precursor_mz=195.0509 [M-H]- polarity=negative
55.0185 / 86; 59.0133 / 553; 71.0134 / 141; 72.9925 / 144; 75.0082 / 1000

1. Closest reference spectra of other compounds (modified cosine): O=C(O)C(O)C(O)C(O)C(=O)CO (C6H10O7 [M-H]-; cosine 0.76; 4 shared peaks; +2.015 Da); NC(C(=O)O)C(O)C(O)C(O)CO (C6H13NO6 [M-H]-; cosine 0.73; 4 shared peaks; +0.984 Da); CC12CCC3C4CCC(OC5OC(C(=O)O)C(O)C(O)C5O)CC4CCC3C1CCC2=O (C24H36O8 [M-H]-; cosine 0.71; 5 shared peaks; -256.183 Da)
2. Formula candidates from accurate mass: C6H12O7 (-0.6 ppm), C7H11ClF2N2 (+1.5 ppm)
3. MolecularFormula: C6H12O7
4. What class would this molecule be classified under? Carbohydrates and carbohydrate conjugates
5. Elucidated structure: O=C(O)C(O)C(O)C(O)C(O)CO
6. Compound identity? gluconic acid
7. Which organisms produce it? Escherichia coli, Arabidopsis thaliana, Vicia faba and 5 more
8. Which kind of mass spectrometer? Orbitrap ID-X
9. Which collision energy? NCE 60%
